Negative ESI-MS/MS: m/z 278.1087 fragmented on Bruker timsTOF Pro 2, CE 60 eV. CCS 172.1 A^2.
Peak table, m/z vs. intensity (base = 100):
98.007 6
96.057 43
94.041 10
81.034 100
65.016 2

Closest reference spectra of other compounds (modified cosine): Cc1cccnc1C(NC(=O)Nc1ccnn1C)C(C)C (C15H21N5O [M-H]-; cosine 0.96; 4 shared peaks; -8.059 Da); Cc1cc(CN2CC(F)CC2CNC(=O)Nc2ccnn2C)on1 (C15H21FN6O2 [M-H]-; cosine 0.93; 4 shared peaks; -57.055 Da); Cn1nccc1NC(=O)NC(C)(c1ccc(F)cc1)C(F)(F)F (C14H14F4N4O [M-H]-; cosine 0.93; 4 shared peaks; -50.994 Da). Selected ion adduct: [M-H]-. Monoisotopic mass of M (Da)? 279.1154. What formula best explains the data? C12H17N5OS. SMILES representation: s1cc(C)nc1C(CC)NC(=O)Nc1ccnn1C.
